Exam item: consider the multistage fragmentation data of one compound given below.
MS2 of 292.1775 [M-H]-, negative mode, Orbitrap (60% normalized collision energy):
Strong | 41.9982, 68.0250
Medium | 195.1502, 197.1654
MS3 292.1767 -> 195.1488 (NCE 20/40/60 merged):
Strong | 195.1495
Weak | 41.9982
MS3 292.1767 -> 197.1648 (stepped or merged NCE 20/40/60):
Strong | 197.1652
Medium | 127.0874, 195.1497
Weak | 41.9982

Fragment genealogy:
C14H22N5O2- -(C5H5O2)-> C9H17N5-
FORMULA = C14H23N5O2
SMILES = CC(C)C(C)NC(=O)C1CCN(C(=O)c2cn[nH]n2)CC1
